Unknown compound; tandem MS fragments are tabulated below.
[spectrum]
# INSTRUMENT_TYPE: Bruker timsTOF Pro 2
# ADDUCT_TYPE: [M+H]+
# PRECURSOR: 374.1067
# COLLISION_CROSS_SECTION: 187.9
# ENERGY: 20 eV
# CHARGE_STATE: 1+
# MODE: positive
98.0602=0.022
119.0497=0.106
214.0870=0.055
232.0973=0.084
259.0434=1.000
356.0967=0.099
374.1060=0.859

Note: [M+H]+ assumed; M = 374.1067 - 1.0073 = 373.0994 Da.
Only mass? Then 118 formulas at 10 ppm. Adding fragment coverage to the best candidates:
C20H15N5OS -0.8 ppm, 100%
C12H19N7O3S2 +0.9 ppm, 100%
C14H14F3N5O4 -1.0 ppm, 100%
C19H19NO5S +2.8 ppm, 100%
C11H15N7O8 +3.3 ppm, 100%
Equal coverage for C19H19NO5S and C11H15N7O8 in the MS/MS; the formula we report is C19H19NO5S (+2.8 ppm, RDBE 11).
My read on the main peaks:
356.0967 C19H18NO4S+, loss of water (H2O)
259.0434 C14H11O3S+, loss of C5H9NO2
232.0973 C13H14NO3+, loss of C6H6O2S
214.0870 C13H12NO2+, loss of C6H8O3S
119.0497 C8H7O+, loss of C11H13NO4S
Confirmed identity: 1-{3-[(benzenesulfonyl)methyl]benzoyl}pyrrolidine-3-carboxylic acid, C19H19NO5S, c1ccccc1S(=O)(=O)Cc1cccc(C(=O)N2CCC(C(=O)O)C2)c1
